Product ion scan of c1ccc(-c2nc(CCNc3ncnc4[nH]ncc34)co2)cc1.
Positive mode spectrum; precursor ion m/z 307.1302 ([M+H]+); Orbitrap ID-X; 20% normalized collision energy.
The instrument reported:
136.0618:12[C5H6N5+] 148.0618:8[C6H6N5+] 160.0757:4[C10H10NO+] 172.0757:73[C11H10NO+] 307.1301:100[C16H15N6O+]
